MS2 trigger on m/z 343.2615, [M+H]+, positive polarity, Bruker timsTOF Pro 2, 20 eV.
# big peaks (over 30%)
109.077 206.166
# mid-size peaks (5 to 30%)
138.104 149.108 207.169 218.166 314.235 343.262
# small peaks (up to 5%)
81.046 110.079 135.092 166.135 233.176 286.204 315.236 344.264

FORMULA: C19H30N6
SMILES: C1CC1N1CCCC(CNCc2cnn(CC)c2)C1c1ccnn1C
